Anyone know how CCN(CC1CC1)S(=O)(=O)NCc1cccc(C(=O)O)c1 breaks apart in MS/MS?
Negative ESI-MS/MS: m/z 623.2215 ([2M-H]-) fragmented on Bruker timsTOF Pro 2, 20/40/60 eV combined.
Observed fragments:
104.0503 4 C7H6N-
141.0013 8
168.0122 8 C7H6NO2S-
177.0701 9 C6H13N2O2S-
212.0024 79 C8H6NO4S-
267.1170 3 C13H19N2O2S-
311.1074 100 C14H19N2O4S-
Collision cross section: 235.1
